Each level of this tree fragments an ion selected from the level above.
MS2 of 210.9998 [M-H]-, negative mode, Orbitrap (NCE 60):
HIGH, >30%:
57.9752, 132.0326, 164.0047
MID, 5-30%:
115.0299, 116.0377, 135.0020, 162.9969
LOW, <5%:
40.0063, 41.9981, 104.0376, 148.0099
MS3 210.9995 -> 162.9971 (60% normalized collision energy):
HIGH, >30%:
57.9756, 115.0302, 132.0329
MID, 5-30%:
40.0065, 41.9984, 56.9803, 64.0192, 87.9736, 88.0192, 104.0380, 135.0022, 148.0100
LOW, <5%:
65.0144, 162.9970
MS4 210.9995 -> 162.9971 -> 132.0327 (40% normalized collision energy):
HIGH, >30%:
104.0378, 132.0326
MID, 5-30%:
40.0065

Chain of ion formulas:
C8H7N2OS2- -(CH4S)-> C7H3N2OS-
1. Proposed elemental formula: C8H8N2OS2
2. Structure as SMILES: [S+]1([O-])N=C(SC)Nc2ccccc21
